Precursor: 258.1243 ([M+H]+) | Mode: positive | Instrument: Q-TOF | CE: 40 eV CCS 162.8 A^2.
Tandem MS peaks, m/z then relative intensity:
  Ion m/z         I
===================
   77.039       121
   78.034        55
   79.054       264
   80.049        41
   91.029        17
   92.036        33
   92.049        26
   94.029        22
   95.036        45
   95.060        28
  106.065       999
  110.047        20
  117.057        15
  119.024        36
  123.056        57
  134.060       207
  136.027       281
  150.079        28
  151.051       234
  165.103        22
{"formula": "C14H15N3O2", "smiles": "COc1ncccc1NC(=O)c1cccn1C1CC1"}
